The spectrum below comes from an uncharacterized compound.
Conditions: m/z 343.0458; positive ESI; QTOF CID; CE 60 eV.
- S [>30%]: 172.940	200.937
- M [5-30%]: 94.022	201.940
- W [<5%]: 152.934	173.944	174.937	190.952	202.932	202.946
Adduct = [M+H]+
Formula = C14H16BrFN2O2
Groups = amide; benzene ring; piperidine; aryl fluoride; aryl bromide
Name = 1-(3-bromo-5-fluorobenzoyl)-N-methylpiperidine-3-carboxamide
Smiles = c1c(Br)cc(F)cc1C(=O)N1CCCC(C(=O)NC)C1
